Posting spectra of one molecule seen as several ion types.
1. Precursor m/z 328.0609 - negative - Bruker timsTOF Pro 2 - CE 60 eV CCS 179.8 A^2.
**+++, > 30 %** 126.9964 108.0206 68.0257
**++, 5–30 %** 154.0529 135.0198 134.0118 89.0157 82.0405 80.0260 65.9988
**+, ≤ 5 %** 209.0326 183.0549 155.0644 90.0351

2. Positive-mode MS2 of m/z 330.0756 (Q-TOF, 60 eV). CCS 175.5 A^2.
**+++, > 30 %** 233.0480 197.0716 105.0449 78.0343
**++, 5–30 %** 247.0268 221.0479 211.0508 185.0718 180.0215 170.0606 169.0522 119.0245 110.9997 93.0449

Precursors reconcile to 329.0682 from 328.0609 as [M-H]-, 329.0683 from 330.0756 as [M+H]+.
Question: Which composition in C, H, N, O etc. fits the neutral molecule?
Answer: C15H12ClN5O2
Question: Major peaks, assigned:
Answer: from the [M-H]- precursor, 135.0198 C6H3N2O2-; 126.9964 C6H4ClO-; 108.0206 C4H2N3O-; 80.0260 C3H2N3-; 68.0257 C2H2N3-
Question: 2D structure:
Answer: O=C(Cn1cncn1)Nc1ccnc(Oc2ccccc2Cl)c1
